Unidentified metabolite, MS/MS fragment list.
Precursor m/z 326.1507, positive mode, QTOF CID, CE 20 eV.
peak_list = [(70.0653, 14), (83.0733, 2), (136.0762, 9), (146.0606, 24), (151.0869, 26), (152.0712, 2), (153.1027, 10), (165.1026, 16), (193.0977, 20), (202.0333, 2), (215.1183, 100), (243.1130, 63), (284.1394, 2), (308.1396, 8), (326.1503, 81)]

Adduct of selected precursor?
[M+H]+
Assigned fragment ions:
243.1130 C14H15N2O2+, 215.1183 C13H15N2O+, 151.0869 C8H11N2O+
Q: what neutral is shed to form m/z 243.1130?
C4H5NO
MolecularFormula:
C18H19N3O3
Inferred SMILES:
Cc1cc(C2CCCN2C(=O)COc2ccc(CC#N)cc2)no1
